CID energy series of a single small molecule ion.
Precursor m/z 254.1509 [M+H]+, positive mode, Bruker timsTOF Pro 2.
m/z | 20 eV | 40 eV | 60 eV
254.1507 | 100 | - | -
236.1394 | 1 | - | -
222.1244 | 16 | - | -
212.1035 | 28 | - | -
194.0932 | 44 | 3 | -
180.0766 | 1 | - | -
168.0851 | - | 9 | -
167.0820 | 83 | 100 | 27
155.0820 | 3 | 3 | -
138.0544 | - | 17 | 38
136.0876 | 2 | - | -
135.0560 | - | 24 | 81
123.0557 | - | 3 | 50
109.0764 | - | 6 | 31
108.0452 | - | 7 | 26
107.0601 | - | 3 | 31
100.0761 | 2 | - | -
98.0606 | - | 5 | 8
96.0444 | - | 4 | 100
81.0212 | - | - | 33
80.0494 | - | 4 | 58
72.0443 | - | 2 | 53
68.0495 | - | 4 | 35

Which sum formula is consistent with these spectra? C12H19N3O3. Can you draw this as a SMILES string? COC(=O)c1c(C)nn(CC(=O)NC(C)C)c1C.
